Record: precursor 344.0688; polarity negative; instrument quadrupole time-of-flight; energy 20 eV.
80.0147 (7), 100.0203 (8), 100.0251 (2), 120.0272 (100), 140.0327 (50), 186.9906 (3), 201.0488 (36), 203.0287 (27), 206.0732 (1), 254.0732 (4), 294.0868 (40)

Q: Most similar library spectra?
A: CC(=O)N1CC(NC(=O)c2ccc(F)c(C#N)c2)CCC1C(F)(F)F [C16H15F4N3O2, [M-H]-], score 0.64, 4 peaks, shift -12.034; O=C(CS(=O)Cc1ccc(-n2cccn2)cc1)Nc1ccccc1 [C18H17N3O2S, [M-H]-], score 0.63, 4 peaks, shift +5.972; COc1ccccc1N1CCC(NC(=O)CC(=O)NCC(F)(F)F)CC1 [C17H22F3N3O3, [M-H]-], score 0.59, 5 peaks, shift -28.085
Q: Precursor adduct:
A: [M-H]-
Q: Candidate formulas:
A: C14H14F3N3O2S (+0.6 ppm), C13H25Cl2NOS2 (+1.8 ppm), C19H14ClF2NO (+8.3 ppm); 94 CHNOPSFCl formulas within 10 ppm
Q: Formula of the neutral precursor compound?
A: C14H14F3N3O2S
Q: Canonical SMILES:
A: O=C(CS(=O)Cc1ccc(-n2cccn2)cc1)NCC(F)(F)F
Q: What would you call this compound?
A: 2-{[4-(1H-pyrazol-1-yl)phenyl]methanesulfinyl}-N-(2,2,2-trifluoroethyl)acetamide
